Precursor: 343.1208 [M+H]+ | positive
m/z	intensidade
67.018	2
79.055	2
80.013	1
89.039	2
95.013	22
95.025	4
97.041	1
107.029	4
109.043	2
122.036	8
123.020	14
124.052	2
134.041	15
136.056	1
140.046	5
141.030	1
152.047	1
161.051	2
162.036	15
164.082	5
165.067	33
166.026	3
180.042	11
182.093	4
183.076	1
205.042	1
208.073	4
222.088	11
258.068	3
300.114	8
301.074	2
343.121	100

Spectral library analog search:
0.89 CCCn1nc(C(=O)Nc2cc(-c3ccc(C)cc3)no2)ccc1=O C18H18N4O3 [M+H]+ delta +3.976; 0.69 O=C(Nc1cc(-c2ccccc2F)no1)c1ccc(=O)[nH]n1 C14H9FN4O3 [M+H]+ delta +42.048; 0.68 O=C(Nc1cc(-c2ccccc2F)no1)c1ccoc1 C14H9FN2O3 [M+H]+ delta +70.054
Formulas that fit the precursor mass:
C17H15FN4O3 (+2.1 ppm), C11H17F3N4O5 (-4.6 ppm), C17H24ClO3P (-4.8 ppm); 77 CHNOPSFCl formulas within 10 ppm
Which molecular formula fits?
C17H15FN4O3
Precursor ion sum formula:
C17H16FN4O3+
Major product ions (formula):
164.082 C8H10N3O+; 162.036 C9H5FNO+; 134.041 C8H5FN+
SMILES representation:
CCCn1nc(C(=O)Nc2cc(-c3ccccc3F)no2)ccc1=O
MS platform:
Bruker timsTOF Pro 2
Collision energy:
20/40/60 eV combined
CCS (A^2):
183.6
